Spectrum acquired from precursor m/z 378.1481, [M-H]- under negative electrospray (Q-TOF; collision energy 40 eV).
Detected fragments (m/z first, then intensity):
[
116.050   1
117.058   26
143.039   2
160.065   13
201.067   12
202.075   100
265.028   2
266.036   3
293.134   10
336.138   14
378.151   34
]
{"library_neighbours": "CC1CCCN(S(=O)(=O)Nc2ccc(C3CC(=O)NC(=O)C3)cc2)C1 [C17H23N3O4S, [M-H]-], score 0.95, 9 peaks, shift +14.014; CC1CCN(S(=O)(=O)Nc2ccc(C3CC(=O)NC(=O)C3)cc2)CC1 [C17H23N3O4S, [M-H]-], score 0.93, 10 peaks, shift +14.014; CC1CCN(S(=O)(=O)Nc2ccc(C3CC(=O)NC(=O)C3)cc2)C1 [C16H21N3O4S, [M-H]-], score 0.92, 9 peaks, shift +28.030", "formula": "C18H25N3O4S", "precursor_ion": "C18H24N3O4S-", "smiles": "C1(c2ccc(NS(=O)(=O)N3CC(C)CC(C)C3)cc2)CC(=O)NC(=O)C1", "name": "N-[4-(2,6-dioxopiperidin-4-yl)phenyl]-3,5-dimethylpiperidine-1-sulfonamide"}
